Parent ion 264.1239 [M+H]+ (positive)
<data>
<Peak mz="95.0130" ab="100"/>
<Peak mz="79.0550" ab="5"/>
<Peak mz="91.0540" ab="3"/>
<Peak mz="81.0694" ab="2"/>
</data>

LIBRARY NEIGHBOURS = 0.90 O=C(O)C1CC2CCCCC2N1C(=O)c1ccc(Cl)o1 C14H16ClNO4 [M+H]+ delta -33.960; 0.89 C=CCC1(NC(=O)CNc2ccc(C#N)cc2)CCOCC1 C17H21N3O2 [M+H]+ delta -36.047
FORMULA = C14H17NO4
FRAGMENTS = 95.0130 C5H3O2+; 79.0550 C6H7+
SMILES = O=C(c1ccco1)N1C(C(=O)O)CC2CCCCC21
NAME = 1-(furan-2-carbonyl)-octahydro-1H-indole-2-carboxylic acid
INSTRUMENT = Bruker timsTOF Pro 2
COLLISION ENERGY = 60 eV
